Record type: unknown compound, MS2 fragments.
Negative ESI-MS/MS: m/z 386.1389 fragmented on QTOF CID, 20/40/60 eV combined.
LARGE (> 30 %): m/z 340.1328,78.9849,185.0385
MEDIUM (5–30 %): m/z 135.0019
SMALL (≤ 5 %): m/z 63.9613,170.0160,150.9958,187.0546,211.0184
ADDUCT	[M+HCOO]-
FORMULA	C15H23N3O4S
SMILES	COCC1(CNC(=O)NCc2ncccc2S(C)(=O)=O)CCC1
